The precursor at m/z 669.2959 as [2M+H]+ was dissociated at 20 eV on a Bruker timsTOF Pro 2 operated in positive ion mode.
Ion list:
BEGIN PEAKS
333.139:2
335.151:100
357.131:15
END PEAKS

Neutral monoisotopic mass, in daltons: 334.1430
Deduce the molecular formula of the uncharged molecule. C19H18N4O2
State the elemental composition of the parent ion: C38H37N8O4+
Major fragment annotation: 335.151 C19H19N4O2+
